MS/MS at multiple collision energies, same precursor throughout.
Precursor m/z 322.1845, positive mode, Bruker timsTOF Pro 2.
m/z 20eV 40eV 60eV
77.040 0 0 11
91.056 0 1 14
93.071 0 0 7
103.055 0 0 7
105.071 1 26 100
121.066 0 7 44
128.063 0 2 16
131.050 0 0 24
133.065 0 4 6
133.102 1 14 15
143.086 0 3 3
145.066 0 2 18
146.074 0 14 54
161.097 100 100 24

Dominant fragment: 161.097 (C11H13O+) at low energy, 105.071 (C8H9+) at high energy.
1. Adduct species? [M+H]+
2. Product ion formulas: 161.097 C11H13O+, 146.074 C10H10O+, 145.066 C10H9O+, 133.102 C10H13+, 131.050 C9H7O+, 128.063 C10H8+, 121.066 C8H9O+, 105.071 C8H9+
3. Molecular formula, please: C18H27NO2S
4. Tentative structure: CSC1(CNC2CCCOc3cc(C)ccc32)CCOCC1
